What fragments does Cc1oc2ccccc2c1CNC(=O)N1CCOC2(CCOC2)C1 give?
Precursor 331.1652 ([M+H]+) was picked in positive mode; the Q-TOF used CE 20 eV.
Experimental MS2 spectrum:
83.050 3 "C5H7O+", 142.087 3 "C7H12NO2+", 145.066 9 "C10H9O+", 170.082 100 "C8H12NO3+", 199.109 50 "C9H15N2O3+", 331.165 3 "C18H23N2O4+"
